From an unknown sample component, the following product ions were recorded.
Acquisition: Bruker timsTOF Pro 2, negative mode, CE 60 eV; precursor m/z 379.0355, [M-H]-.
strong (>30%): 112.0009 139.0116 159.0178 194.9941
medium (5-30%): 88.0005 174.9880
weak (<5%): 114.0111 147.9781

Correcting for [M-H]-, the parent compound comes out at 379.0355 + 1.0073 = 380.0428 Da.
formula_candidates=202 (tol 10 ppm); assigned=C14H13Cl2F3N4O; error=+2.4 ppm; rdbe=8
Consistent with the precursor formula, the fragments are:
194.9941 C6H3ClF3N2-, loss of C8H9ClN2O
174.9880 C6H2ClF2N2-, loss of C8H10ClFN2O
159.0178 C6H2F3N2-, loss of C8H10Cl2N2O
139.0116 C6HF2N2-, loss of C8H11Cl2FN2O
So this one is 4-chloro-N-(2-{[3-chloro-5-(trifluoromethyl)pyridin-2-yl]amino}ethyl)-1-methyl-1H-pyrrole-2-carboxamide, C14H13Cl2F3N4O, with SMILES Cn1cc(Cl)cc1C(=O)NCCNc1ncc(C(F)(F)F)cc1Cl.
